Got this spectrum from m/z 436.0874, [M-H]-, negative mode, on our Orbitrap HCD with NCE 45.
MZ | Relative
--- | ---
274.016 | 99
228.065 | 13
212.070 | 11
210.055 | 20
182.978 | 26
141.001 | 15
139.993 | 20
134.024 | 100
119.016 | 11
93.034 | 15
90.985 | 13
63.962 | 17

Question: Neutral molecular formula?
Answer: C20H23NO6S2
Question: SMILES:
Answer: CC(C)Oc1ccccc1NC(=O)c1ccc(S(=O)(=O)C2CCS(=O)(=O)C2)cc1
